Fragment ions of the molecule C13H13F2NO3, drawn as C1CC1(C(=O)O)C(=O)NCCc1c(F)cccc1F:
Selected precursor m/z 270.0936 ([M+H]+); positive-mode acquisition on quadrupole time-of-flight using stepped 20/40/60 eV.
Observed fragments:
> 30 %: 141.052 [C8H7F2+]; 252.084 [C13H12F2NO2+] | 5–30 %: 95.013; 97.029; 101.039; 113.024 [C5H5O3+]; 121.046; 270.094 [C13H14F2NO3+] | ≤ 5 %: 75.023 [C6H3+]; 158.078 [C8H10F2N+]; 234.073 [C13H10F2NO+]
